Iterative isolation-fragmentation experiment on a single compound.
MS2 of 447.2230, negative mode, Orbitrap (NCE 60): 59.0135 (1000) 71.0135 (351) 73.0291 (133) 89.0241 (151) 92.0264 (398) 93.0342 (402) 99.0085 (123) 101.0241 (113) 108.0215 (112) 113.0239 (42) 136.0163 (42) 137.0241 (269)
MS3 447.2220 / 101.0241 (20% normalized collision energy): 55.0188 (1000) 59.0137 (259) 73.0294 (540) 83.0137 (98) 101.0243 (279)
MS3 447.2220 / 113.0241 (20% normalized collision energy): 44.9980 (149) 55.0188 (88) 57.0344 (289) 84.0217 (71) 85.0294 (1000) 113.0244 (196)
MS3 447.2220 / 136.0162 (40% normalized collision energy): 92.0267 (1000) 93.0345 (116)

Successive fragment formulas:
C21H35O10-, minus C17H30O7 gives C4H5O3-
C21H35O10-, minus C16H30O7 gives C5H5O3-
C21H35O10-, minus C14H31O7 gives C7H4O3-
Ion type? [M-H]-. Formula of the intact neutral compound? C21H36O10. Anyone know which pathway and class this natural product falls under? Terpenoids; Monoterpenoids. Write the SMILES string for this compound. CC(C)=CCCC(C)=CCOC1OC(COC2OCC(O)(CO)C2O)C(O)C(O)C1O.
